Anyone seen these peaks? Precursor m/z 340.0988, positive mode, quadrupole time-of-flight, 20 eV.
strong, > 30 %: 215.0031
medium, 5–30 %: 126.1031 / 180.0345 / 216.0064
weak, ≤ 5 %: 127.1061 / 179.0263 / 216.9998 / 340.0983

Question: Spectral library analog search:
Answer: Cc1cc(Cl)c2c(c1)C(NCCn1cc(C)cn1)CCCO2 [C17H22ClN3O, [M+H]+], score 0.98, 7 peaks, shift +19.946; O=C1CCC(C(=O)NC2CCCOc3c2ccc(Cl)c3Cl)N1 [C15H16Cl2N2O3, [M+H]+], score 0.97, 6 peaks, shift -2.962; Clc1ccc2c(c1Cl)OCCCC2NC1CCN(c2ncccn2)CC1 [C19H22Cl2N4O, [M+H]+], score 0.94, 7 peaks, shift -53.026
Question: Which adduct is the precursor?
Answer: [M+H]+
Question: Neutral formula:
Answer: C16H19Cl2N3O
Question: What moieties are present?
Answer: secondary amine; benzene ring; pyrazole; aryl chloride
Question: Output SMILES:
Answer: CC(Cn1cccn1)NC1CCCOc2c1ccc(Cl)c2Cl
